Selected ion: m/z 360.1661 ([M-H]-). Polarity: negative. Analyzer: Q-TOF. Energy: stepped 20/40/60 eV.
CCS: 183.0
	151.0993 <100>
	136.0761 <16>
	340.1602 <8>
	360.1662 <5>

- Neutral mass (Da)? 361.1726
- Chemical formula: C15H22F3N5O2
- Which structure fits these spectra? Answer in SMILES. N(C)(C)c1nnc(C)cc1NC(=O)NC(CC1CCCO1)C(F)(F)F
